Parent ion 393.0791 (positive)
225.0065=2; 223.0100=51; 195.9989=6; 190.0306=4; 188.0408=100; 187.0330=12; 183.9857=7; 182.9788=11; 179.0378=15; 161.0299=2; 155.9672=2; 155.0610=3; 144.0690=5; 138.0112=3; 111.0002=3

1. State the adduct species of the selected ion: [M+H]+
2. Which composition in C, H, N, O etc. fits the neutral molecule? C17H17ClN4O3S
3. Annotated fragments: 223.0100 C10H8ClN2S+, 188.0408 C10H8N2S+, 187.0330 C10H7N2S+
4. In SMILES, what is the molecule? CC(=O)N(c1ccc(Cl)cc1)c1nc(Cn2c(C(C)C)noc2=O)cs1
5. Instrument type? Bruker timsTOF Pro 2
6. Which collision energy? 60 eV
7. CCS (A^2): 187.5
